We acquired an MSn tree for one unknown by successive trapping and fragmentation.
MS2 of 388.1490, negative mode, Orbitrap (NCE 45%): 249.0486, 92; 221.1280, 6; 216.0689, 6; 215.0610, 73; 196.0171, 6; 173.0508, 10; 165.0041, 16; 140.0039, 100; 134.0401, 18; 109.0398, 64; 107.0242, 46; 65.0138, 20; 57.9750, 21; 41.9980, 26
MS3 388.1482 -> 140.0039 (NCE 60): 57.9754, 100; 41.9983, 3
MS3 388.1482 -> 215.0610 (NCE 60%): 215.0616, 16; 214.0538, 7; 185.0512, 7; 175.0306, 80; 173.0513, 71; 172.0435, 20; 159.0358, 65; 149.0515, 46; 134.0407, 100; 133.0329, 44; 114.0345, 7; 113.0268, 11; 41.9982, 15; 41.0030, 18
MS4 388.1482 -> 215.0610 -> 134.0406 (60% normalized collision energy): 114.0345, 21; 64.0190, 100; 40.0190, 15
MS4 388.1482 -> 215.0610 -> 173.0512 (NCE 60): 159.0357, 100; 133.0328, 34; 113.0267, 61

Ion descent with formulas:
C20H23FN3O2S- -(C15H19FNO)-> C5H4N2OS-
ADDUCT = [M-H]-
FORMULA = C20H24FN3O2S
SMILES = O=C(Cc1cc(=O)nc(SCc2ccc(F)cc2)[nH]1)NCC1CCCCC1
